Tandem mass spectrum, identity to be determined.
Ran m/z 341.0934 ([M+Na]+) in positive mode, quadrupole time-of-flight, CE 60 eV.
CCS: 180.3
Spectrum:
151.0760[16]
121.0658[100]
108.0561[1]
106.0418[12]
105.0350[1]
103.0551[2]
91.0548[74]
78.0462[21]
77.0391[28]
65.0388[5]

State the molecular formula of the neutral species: C16H18N2O3S. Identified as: N-[(2,4-dimethoxyphenyl)methyl]-N-(1,3-thiazol-2-yl)cyclopropanecarboxamide. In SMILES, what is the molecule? COc1ccc(CN(C(=O)C2CC2)c2nccs2)c(OC)c1.
